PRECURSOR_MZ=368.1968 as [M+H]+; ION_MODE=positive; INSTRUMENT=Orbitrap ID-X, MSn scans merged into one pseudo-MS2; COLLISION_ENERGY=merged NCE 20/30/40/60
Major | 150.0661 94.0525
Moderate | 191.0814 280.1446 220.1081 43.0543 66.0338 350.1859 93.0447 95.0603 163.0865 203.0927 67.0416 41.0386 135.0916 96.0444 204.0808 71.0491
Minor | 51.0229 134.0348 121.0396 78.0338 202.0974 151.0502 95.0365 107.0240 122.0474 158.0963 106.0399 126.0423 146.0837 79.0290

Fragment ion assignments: 280.1446 C17H18N3O+; 220.1081 C11H14N3O2+; 191.0814 C10H11N2O2+; 150.0661 C7H8N3O+; 94.0525 C5H6N2+. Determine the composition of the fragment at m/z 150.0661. C7H8N3O+. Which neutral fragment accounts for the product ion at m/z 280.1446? C4H8O2. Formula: C21H25N3O3. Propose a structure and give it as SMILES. CC(C)C(=O)Nc1cc(C(=O)N2CCC(O)(c3ccccc3)CC2)ccn1.
